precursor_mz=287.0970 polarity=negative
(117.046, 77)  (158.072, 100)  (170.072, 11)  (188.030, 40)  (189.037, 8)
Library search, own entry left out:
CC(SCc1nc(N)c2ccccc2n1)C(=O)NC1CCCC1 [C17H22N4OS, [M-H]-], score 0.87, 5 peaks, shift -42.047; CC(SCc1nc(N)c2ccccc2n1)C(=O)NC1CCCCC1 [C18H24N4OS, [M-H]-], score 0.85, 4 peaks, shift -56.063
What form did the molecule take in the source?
[M-H]-
Monoisotopic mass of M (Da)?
288.1045
Formula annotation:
C14H16N4OS
Major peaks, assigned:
188.030 C9H6N3S-; 158.072 C9H8N3-
Structure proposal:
C=CCNC(=O)CSCc1nc(N)c2ccccc2n1
Which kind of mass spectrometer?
Bruker timsTOF Pro 2
Energy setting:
40 eV
CCS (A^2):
176.8
